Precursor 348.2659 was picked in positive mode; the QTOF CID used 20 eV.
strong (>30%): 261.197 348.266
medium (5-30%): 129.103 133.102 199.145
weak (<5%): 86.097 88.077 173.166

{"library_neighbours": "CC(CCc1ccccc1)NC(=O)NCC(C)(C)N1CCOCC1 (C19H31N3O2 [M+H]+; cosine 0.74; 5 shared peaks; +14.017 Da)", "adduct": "[M+H]+", "formula": "C20H33N3O2", "neutral_losses": "C4H9NO (morpholine) to 261.197", "smiles": "CCC(C)(CNC(=O)NC(C)c1cc(C)ccc1C)N1CCOCC1"}
